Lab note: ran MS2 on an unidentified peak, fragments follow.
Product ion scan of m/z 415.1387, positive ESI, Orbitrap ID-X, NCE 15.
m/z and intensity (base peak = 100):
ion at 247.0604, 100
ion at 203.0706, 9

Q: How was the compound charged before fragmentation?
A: [M+H]+
Q: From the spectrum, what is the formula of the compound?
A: C22H22O8
Q: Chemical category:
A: Lignan lactones
Q: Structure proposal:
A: COc1cc(C2c3cc4c(c(O)c3CC3COC(=O)C32)OCO4)cc(OC)c1OC
Q: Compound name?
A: beta-Peltatin
